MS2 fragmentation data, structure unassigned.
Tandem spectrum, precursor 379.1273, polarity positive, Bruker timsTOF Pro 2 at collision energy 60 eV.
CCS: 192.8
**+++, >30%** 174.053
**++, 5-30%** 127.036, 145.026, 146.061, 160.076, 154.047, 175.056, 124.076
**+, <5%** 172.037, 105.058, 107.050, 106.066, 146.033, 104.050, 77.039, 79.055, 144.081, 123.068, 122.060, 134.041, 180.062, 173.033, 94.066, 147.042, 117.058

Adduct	[M+H]+
Formula	C19H17F3N2O3
Smiles	Cc1ccc(NC(=O)C2CC(=O)N(c3cccc(C(F)(F)F)c3)C2)c(O)c1
